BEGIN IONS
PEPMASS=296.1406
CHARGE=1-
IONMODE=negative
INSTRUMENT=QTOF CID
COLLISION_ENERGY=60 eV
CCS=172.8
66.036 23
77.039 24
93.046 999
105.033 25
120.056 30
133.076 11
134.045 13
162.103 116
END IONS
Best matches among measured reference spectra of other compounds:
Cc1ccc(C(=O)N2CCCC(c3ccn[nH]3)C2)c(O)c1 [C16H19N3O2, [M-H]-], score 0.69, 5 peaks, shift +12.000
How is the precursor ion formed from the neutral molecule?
[M-H]-
Top-ranked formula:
C17H19N3O2
Formula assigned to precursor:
C17H18N3O2-
Fragmentation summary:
162.103 C9H12N3-, 120.056 C6H6N3-, 93.046 C5H5N2-
Product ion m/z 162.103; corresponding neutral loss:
C8H6O2
What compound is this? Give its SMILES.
Cc1ccnc(C(NC(=O)Cc2ccc(O)cc2)C2CC2)n1
Give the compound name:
N-[cyclopropyl(4-methylpyrimidin-2-yl)methyl]-2-(4-hydroxyphenyl)acetamide
